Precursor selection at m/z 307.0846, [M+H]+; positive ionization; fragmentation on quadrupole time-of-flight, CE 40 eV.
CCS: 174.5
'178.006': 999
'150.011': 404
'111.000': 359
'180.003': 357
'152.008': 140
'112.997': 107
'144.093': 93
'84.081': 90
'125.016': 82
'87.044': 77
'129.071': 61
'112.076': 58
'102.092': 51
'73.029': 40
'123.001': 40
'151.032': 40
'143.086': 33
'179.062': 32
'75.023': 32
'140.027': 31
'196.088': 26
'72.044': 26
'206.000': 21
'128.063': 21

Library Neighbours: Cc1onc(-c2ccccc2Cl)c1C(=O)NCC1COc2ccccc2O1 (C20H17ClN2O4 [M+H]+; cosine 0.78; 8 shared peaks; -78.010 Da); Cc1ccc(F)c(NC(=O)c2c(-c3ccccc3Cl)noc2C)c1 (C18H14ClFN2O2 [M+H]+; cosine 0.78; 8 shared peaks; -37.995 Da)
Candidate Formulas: C15H15ClN2O3 (+0.7 ppm), C8H21Cl2N4O2P (-1.9 ppm), C9H16F2O9 (+3.5 ppm); 66 CHNOPSFCl formulas within 10 ppm
Formula: C15H15ClN2O3
Fragments: 178.006 C9H5ClNO+, 150.011 C8H5ClN+, 111.000 C6H4Cl+
Smiles: CC1CN(C(=O)c2cc(-c3cccc(Cl)c3)no2)CCO1
